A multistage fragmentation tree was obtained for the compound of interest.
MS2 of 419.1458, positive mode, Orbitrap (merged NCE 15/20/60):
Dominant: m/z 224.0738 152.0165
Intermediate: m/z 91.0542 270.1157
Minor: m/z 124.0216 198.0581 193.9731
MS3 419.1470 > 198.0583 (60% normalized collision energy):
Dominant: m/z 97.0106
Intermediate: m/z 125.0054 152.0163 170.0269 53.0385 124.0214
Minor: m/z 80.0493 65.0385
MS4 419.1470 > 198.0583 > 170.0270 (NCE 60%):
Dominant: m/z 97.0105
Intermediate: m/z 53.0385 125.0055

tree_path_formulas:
C21H27N2O3S2+ -(C12H15NOS)-> C9H12NO2S+ -(C2H4)-> C7H8NO2S+
{"adduct": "[M+H]+", "formula": "C21H26N2O3S2", "smiles": "C1c2c(sc(NC(=S)NCc3ccccc3)c2C(=O)OCC)COC1(C)CC"}
